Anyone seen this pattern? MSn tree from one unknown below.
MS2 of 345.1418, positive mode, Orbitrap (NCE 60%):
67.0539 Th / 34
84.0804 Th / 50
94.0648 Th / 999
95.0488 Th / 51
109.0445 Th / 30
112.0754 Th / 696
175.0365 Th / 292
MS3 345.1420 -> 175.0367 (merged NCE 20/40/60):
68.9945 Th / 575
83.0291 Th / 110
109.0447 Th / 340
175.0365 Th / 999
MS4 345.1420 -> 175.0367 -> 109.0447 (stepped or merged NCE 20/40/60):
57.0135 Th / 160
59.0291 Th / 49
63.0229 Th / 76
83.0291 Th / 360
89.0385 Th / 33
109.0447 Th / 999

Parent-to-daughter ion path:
C16H20F3N2O3+ -(C8H14N2O2)-> C8H6F3O+
- Adduct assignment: [M+H]+
- Determine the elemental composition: C16H19F3N2O3
- Structure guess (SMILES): CN(Cc1ccc(OC(F)(F)F)cc1)C(=O)C1CC2OCCC2N1
